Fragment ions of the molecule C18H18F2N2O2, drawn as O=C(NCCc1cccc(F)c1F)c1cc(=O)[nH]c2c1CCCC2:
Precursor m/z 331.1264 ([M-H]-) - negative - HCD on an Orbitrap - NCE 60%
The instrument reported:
major [above 30% of base peak]	148.0762 [C9H10NO-] 127.0359 [C7H5F2-] 120.0449 [C7H6NO-]
moderate [5-30%]	146.0605 [C9H8NO-] 144.0450 [C9H6NO-] 120.0813 [C8H10N-] 41.9981 [CNO-]
minor [below 5%]	203.0817 [C11H11N2O2-] 107.0296 [C7H4F-] 92.0504 [C6H6N-]
